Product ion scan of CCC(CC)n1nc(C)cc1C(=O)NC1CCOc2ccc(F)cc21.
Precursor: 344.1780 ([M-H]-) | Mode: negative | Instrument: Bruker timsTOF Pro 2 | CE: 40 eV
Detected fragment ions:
81.0446	62
110.0968	22
111.0248	65
136.0198	36
138.0358	19
162.0369	2
164.0137	4
192.1136	15
289.1332	4
316.1460	100
Ion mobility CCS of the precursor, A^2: 208.8
